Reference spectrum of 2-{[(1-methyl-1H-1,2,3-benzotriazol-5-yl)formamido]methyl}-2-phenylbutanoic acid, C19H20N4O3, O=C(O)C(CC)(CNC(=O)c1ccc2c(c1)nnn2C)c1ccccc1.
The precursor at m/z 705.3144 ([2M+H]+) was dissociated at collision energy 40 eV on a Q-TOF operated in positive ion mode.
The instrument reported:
160.051[144]
178.060[45]
189.080[20]
307.155[671]
335.151[501]
353.160[1000]
Collision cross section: 255.0
